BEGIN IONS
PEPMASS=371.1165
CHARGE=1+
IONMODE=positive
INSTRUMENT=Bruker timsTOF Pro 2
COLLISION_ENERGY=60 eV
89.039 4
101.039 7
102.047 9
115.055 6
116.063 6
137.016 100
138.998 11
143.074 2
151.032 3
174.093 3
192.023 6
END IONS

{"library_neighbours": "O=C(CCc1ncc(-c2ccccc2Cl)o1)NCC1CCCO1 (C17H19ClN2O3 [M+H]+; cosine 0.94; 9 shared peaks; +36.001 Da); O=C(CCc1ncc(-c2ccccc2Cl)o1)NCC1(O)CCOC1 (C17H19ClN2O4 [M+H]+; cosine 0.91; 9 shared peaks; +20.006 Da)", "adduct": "[M+H]+", "candidate_formulas": "C14H22F3N2O2PS (+0.1 ppm), C11H12F6N8 (+0.8 ppm), C20H19ClN2O3 (+2.2 ppm); 127 CHNOPSFCl formulas within 10 ppm", "formula": "C20H19ClN2O3", "fragments": "192.023 C10H7ClNO+; 102.047 C8H6+; 101.039 C8H5+; 89.039 C7H5+", "smiles": "COCc1ccc(NC(=O)CCc2ncc(-c3ccccc3Cl)o2)cc1", "name": "3-[5-(2-chlorophenyl)-1,3-oxazol-2-yl]-N-[4-(methoxymethyl)phenyl]propanamide"}
